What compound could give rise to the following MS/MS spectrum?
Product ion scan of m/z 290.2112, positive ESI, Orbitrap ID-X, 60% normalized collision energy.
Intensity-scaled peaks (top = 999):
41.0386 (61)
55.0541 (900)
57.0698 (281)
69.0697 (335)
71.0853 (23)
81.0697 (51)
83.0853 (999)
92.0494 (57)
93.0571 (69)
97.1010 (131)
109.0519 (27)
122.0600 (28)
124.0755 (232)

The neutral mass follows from [M+H]+ as 290.2112 - 1.0073 = 289.2039 Da.
Formula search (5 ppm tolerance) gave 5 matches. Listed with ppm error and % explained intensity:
C18H27NO2 -0.9 ppm, 100%
C13H28ClN5 +2.1 ppm, 89%
C11H24FN7O +4.4 ppm, 97%
Tied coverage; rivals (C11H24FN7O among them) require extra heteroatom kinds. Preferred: C18H27NO2, -0.9 ppm, RDBE 6.
Top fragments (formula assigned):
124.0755 C7H10NO+, loss of C11H18O
83.0853 C6H11+, loss of C12H17NO2
69.0697 C5H9+, loss of C13H19NO2
57.0698 C4H9+, loss of C14H19NO2; butyl cation
55.0541 C4H7+, loss of C14H21NO2
Fragment-to-structure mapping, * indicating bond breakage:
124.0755 *Nc1ccc(OC)cc1
83.0853 *CCC(*)C(C)C
Compound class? Prenol lipids / Monoterpenoids
The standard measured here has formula C18H27NO2 and structure COc1ccc(NC(=O)C2CC(C)CCC2C(C)C)cc1.
